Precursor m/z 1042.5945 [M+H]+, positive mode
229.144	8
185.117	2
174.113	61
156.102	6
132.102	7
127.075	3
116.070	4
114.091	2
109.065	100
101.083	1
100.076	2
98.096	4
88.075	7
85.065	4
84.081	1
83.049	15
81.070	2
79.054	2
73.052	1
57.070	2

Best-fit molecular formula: C53H87NO19. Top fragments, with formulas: 229.144 C12H21O4+; 127.075 C7H11O2+; 109.065 C7H9O+; 88.075 C4H10NO+; 85.065 C5H9O+; 83.049 C5H7O+. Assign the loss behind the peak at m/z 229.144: C41H67NO15. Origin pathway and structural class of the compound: Polyketides > Macrolides > Tylosins. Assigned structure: CCC1OC(=O)CC(OC(C)=O)C(C)C(OC2OC(C)C(OC3CC(C)(O)C(OC(=O)CC(C)C)C(C)O3)C(N(C)C)C2O)C(CC=O)CC(C)C(=O)C=CC(C)=CC1COC1OC(C)C(O)C(OC)C1OC. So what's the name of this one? Tylvalosin. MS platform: Orbitrap ID-X. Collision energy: NCE 30.
